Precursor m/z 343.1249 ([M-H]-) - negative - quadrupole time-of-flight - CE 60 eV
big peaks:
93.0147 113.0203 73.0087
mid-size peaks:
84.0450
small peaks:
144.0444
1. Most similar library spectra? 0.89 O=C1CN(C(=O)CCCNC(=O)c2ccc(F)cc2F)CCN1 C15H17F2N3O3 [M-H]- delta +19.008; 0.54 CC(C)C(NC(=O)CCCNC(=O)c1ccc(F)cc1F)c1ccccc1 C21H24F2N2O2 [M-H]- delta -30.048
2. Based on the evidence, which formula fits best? C19H18F2N2O2
3. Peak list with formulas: 113.0203 C6H3F2-; 93.0147 C6H2F-; 84.0450 C4H6NO-; 73.0087 C6H-
4. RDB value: 11
5. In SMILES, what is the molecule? O=C(NCc1ccccc1CN1CCCC1=O)c1cccc(F)c1F
